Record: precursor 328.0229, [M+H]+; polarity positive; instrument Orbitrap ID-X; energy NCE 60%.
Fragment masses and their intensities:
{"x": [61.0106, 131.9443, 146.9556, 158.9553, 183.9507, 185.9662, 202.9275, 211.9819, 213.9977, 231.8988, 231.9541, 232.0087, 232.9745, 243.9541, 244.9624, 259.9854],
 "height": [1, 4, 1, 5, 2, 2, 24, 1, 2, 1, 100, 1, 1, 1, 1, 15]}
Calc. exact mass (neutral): 327.0153. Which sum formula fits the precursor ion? C11H15BrN5S+. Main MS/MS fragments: 259.9854 C8H11BrN3S+, 231.9541 C6H7BrN3S+, 202.9275 C5H4BrN2S+, 158.9553 C4H4BrN2+. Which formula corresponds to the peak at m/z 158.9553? C4H4BrN2+. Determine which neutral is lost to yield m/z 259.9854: C3H4N2. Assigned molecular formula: C11H14BrN5S. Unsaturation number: 7. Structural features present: aniline nitrogen, thioether, imidazole, pyrimidine, aryl bromide. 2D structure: CSc1ncc(Br)c(NCCCn2ccnc2)n1.
